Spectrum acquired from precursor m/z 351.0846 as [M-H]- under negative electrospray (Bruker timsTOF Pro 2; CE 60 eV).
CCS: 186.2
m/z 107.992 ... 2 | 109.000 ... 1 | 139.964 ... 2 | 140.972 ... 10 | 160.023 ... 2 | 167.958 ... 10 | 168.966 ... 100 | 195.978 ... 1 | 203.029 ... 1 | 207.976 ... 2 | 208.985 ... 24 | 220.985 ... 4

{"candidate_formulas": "C16H20N2O3S2 (+1.0 ppm), C15H16F4O5 (-4.3 ppm), C14H17N4O5P (-5.1 ppm), C14H9FN10O (-7.4 ppm); 119 CHNOPSFCl formulas within 10 ppm", "formula": "C16H20N2O3S2", "groups": "ester; thioether; thiophene; pyrimidine", "smiles": "CCOC(=O)C(C)CCc1nc2sc3c(c2c(=O)[nH]1)CCCS3", "name": "ethyl 2-methyl-4-{3-oxo-8,10-dithia-4,6-diazatricyclo[7.4.0.0,2,7]trideca-1(9),2(7),5-trien-5-yl}butanoate"}
